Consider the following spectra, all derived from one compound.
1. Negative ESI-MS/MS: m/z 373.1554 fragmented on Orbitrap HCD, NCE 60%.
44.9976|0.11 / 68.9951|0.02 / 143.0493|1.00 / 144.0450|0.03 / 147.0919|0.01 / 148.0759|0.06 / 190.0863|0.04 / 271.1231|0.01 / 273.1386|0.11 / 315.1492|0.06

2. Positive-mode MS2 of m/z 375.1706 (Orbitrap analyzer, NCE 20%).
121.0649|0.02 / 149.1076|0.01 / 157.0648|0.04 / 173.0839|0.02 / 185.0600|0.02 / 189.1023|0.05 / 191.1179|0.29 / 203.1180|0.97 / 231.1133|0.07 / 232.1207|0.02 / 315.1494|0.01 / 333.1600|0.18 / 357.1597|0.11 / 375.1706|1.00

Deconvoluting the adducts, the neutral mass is 374.1627 from 373.1554 as [M-H]-; 374.1633 from 375.1706 as [M+H]+.
Formula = C23H22N2O3
Fragments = from the [M-H]- precursor, 315.1492 C21H19N2O-; 273.1386 C19H17N2-; 190.0863 C11H12NO2-; 148.0759 C9H10NO-; 143.0493 C10H7O-
Smiles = CC(=O)N1CCCc2ccc(NC(=O)COc3ccc4ccccc4c3)cc21
